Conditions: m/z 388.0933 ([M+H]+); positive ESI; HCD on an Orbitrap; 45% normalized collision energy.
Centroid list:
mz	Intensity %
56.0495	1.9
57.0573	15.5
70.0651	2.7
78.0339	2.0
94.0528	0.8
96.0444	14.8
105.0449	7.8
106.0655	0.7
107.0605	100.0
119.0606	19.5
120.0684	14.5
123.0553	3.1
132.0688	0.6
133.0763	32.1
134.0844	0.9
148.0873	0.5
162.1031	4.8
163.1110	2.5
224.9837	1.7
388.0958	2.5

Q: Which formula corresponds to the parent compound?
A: C16H16F3N3O3S
Q: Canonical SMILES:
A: CN(C1CN(c2ccccn2)C1)S(=O)(=O)c1ccccc1OC(F)(F)F
Q: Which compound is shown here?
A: N-methyl-N-[1-(pyridin-2-yl)azetidin-3-yl]-2-(trifluoromethoxy)benzene-1-sulfonamide
